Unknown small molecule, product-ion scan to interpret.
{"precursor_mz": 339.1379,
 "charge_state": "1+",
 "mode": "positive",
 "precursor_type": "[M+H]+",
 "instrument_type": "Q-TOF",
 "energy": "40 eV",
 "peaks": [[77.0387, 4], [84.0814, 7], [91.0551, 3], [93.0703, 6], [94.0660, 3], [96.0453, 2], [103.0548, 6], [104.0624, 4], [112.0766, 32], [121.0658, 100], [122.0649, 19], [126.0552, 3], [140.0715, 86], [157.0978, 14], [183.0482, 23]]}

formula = C16H22N2O4S
smiles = CS(=O)(=O)c1ccc(C(C)NC(=O)C2CCN(C)C(=O)C2)cc1
